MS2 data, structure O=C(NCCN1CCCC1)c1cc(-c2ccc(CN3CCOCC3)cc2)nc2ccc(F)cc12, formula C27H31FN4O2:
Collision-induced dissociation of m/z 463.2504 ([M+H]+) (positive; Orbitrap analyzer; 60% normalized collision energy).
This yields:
mz_array <- c(56.049, 70.065, 72.080, 84.080, 86.060, 98.096, 100.075, 222.071, 234.071, 235.079, 236.087, 261.082, 262.102, 263.110, 293.109, 305.109, 306.116, 321.140, 349.134, 392.177)
intensity_array <- c(6, 2, 39, 13, 2, 34, 12, 6, 35, 14, 10, 28, 5, 19, 2, 100, 41, 53, 2, 22)
ion <- c("C3H6N+", "C4H8N+", "C4H10N+", "C5H10N+", "C4H8NO+", "C6H12N+", "C5H10NO+", "C15H9FN+", "C16H9FN+", "C16H10FN+", "C16H11FN+", "C17H10FN2+", "C18H13FN+", "C18H14FN+", "C18H14FN2O+", "C19H14FN2O+", "C19H15FN2O+", "C20H18FN2O+", NA, "C23H23FN3O2+")
